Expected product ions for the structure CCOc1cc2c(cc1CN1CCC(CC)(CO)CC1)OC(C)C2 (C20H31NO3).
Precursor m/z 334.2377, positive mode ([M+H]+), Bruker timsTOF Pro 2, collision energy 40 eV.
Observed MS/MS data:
91.0548 19 C7H7+
105.0705 4 C8H9+
117.0703 5 C9H9+
119.0497 11 C8H7O+
119.0864 12 C9H11+
121.0656 15 C8H9O+
121.1019 4 C9H13+
135.0812 12 C9H11O+
145.1021 9 C11H13+
147.0812 94 C10H11O+
149.0604 16 C9H9O2+
149.0960 9 C10H13O+
163.0763 41 C10H11O2+
163.1126 31 C11H15O+
173.0969 6 C12H13O+
191.1073 100 C12H15O2+
CCS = 184.8
